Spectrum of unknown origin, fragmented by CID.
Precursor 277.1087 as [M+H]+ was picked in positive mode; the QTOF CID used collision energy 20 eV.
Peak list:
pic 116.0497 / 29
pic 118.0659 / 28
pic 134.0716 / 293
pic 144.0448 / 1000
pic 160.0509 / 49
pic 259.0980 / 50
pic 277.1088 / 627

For [M+H]+ the neutral molecule weighs 277.1087 - 1.0073 = 276.1014.
Formula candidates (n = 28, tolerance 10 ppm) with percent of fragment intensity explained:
C8H14ClFN8 +0.1 ppm, 93%
C16H12N4O +1.1 ppm, 98%
C13H13FN4O2 -3.0 ppm, 95%
Given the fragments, C16H12N4O is the most plausible formula (+1.1 ppm; RDBE 13).
Formulas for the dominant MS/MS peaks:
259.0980 C16H11N4+, loss of water (H2O)
160.0509 C8H6N3O+, loss of C8H7N
144.0448 C9H6NO+, loss of C7H7N3
134.0716 C7H8N3+, loss of C9H5NO
Likely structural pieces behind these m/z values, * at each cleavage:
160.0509 *C(=O)Nc1ccc2c[nH]nc2c1
144.0448 *C(=O)c1cccc2cc[nH]c12
134.0716 *Nc1ccc2c[nH]nc2c1
The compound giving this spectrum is N-(2H-indazol-6-yl)-1H-indole-7-carboxamide, C16H12N4O, SMILES O=C(Nc1ccc2c[nH]nc2c1)c1cccc2cc[nH]c12.
